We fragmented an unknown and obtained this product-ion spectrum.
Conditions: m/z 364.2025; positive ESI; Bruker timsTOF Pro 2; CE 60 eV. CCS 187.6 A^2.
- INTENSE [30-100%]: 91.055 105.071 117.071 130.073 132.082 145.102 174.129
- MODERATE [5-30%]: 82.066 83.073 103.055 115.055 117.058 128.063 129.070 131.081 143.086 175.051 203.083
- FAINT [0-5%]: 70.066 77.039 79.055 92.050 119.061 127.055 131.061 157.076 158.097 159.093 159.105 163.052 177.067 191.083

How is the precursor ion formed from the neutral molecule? [M+H]+
Suggest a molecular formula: C22H25N3O2
Which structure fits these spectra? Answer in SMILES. c1ccccc1C1(C)CCN(Cc2nc3cc(C(=O)O)ccc3n2CC)C1
